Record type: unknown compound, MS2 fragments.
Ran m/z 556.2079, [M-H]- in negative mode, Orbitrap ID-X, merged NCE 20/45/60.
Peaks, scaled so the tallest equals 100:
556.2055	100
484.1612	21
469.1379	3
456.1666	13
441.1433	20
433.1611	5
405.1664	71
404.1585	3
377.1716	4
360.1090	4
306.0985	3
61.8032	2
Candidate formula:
C26H32ClN7O5
Write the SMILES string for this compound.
CNC(=O)COc1cc2cc(Nc3nc(N4CCC(C(=O)N(C)C)CC4)ncc3Cl)cc(OC)c2n(C)c1=O
